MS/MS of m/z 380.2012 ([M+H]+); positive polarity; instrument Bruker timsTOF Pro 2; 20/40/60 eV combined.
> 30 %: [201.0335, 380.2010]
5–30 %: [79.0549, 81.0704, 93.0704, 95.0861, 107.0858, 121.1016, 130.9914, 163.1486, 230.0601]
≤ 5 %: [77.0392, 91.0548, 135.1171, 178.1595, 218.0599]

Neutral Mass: 379.1930
Precursor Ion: C19H30N3O3S+
Fragments: 163.1486 C12H19+; 130.9914 C3H3N2O2S+; 121.1016 C9H13+
Formula: C19H29N3O3S
Rdbe: 7
Groups: sulfonamide; pyrrolidine; pyrazole
Smiles: O=S(=O)(c1cnn(C2CCOC2)c1)N1CCCC1CC1CC2CCC1C2
Name: 4-{[2-({bicyclo[2.2.1]heptan-2-yl}methyl)pyrrolidin-1-yl]sulfonyl}-1-(oxolan-3-yl)-1H-pyrazole
